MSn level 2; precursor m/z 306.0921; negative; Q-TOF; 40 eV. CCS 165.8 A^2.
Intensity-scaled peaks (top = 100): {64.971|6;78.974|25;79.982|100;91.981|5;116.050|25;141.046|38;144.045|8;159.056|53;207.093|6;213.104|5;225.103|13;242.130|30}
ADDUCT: [M-H]-
FORMULA: C14H17N3O3S
GROUPS: amide; sulfonamide; benzene ring; indole; pyrrolidine
NAME: [1-(1H-indole-7-carbonyl)pyrrolidin-3-yl]methanesulfonamide
SMILES: NS(=O)(=O)CC1CCN(C(=O)c2cccc3cc[nH]c23)C1
